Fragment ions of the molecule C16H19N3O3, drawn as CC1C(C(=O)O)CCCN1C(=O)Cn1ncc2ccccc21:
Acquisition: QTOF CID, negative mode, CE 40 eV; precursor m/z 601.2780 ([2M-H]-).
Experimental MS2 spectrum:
# above 30% of base peak
300.135, 256.146, 142.088
# below 5%
131.062
Collision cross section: 241.6
